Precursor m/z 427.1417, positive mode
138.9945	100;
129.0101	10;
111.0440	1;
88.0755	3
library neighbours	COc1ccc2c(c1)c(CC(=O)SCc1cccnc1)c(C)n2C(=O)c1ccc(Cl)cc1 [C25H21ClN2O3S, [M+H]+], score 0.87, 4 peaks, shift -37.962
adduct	[M+H]+
formula	C23H23ClN2O4
fragments	138.9945 C7H4ClO+; 88.0755 C4H10NO+
rdbe	13
class	Organoheterocyclic compounds > Indoles and derivatives > Benzoylindoles
smiles	COc1ccc2c(c1)c(CC(=O)N1CCOCC1)c(C)n2C(=O)c1ccc(Cl)cc1
instrument	Orbitrap ID-X
collision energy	NCE 60%
